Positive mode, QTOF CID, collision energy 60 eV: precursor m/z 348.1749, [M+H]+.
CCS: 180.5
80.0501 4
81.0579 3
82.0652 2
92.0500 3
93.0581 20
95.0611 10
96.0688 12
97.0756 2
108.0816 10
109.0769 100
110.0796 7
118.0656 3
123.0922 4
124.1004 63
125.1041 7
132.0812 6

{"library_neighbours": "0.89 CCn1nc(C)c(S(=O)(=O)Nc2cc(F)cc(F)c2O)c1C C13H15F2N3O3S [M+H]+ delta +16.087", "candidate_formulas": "C9H27FN7O2PS (+2.2 ppm), C18H25N3O2S (+2.5 ppm), C20H26ClNO2 (+7.0 ppm), C18H22FN3O3 (+8.9 ppm); 50 CHNOPSFCl formulas within 10 ppm", "formula": "C18H25N3O2S", "smiles": "CCn1nc(C)c(S(=O)(=O)N(c2ccccc2)C2CCCC2)c1C"}
